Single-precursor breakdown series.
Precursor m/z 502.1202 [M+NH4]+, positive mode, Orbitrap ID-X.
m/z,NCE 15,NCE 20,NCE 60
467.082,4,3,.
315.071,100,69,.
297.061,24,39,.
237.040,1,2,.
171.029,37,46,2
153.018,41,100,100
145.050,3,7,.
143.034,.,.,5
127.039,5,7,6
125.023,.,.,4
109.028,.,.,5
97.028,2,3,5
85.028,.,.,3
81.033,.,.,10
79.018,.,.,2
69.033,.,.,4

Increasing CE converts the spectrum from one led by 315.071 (C13H15O9+) to one led by 153.018 (C7H5O4+).
FRAGMENTS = 315.071 C13H15O9+; 297.061 C13H13O8+; 171.029 C7H7O5+; 153.018 C7H5O4+
FORMULA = C20H20O14
CLASS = Tannins
NP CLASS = Shikimates and Phenylpropanoids / Phenolic acids (C6-C1)
SMILES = O=C(OCC1OC(OC(=O)c2cc(O)c(O)c(O)c2)C(O)C(O)C1O)c1cc(O)c(O)c(O)c1
